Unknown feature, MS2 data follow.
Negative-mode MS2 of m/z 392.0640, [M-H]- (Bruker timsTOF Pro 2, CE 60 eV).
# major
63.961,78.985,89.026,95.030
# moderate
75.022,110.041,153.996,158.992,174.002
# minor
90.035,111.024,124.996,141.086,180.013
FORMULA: C15H20FNO6S2
SMILES: c1c(C(=O)O)ccc(S(=O)(=O)NC2CCC(CS(C)(=O)=O)CC2)c1F
